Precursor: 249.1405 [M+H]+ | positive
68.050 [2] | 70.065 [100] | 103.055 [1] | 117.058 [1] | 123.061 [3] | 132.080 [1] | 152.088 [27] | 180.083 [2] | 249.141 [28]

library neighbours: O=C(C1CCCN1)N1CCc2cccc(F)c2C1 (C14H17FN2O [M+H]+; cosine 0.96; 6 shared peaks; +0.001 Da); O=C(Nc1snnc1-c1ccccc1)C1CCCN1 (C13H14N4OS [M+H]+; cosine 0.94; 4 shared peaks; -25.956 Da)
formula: C14H17FN2O
smiles: O=C(C1CCCN1)N1CCc2cc(F)ccc2C1
instrument: Bruker timsTOF Pro 2
collision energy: 20/40/60 eV combined
ccs: 158.7
